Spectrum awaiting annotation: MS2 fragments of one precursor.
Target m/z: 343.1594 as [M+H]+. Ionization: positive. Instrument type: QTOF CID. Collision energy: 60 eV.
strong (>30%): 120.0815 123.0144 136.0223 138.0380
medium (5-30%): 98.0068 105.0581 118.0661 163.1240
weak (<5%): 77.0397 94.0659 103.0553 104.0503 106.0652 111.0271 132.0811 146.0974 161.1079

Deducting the [M+H]+ adduct from the precursor gives 343.1594 - 1.0073 = 342.1521 Da.
Taking C18H22N4OS from the 54 candidates at 10 ppm (+2.0 ppm error, RDBE 10).
Subformula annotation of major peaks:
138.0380 C7H8NS+, loss of C11H15N3O
136.0223 C7H6NS+, loss of C11H17N3O
123.0144 C6H5NS+, loss of C12H18N3O
120.0815 C8H10N+, loss of C10H13N3OS
118.0661 C8H8N+, loss of C10H15N3OS
105.0581 C7H7N+, loss of C11H16N3OS
98.0068 C4H4NS+, loss of C14H19N3O
Bond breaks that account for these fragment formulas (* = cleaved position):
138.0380 *C(c1nccs1)C1CC1
136.0223 *C(c1nccs1)C1CC1
98.0068 *C(*)c1nccs1
In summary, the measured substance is O=C(NC(c1nccs1)C1CC1)N1CCN(c2ccccc2)CC1, of composition C18H22N4OS.
